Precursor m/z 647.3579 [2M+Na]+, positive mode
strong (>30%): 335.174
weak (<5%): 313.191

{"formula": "C19H24N2O2", "fragments": "335.174 C19H24N2NaO2+", "rdbe": "9", "instrument": "Bruker timsTOF Pro 2", "collision_energy": "20 eV", "ccs": "252.3"}
